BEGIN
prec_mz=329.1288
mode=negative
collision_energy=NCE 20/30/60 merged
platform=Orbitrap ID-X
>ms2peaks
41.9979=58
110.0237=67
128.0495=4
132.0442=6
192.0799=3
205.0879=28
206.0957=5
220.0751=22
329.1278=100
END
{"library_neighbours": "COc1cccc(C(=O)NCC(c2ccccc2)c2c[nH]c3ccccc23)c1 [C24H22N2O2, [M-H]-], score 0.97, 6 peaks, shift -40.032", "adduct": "[M-H]-", "candidate_formulas": "C16H18F4N2O (+1.7 ppm), C13H28ClFN2S2 (-1.7 ppm), C21H18N2O2 (-2.3 ppm); 28 CHNOPSFCl formulas within 5 ppm", "formula": "C21H18N2O2", "fragments": "205.0879 C15H11N-; 110.0237 C5H4NO2-; 41.9979 CNO-", "smiles": "O=C(NCC(c1ccccc1)c1c[nH]c2ccccc12)c1ccco1"}
